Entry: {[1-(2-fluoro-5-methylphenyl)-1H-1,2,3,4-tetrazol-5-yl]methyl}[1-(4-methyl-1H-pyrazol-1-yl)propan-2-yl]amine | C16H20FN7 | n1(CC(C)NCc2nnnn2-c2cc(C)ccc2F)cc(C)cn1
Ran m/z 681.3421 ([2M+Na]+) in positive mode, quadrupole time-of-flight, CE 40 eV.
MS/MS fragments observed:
Tall, over 30%: 174.100 [C8H13N3Na+] 352.166 [C16H20FN7Na+] | Medium, 5 to 30%: 152.119 [C8H14N3+] 162.101 [C7H13N3Na+]
CCS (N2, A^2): 261.5
